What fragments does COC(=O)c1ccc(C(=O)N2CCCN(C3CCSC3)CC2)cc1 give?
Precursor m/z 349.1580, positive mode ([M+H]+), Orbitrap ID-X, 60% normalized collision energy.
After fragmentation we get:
strong (>30%): 87.0258 [C4H7S+] 163.0385 [C9H7O3+]
medium (5-30%): 44.9791 [CHS+] 85.0101 [C4H5S+] 135.0435 [C8H7O2+]
weak (<5%): 46.9947 [CH3S+] 53.0383 [C4H5+] 58.9946 [C2H3S+] 103.0173 [C7H3O+] 220.0968 [C12H14NO3+]
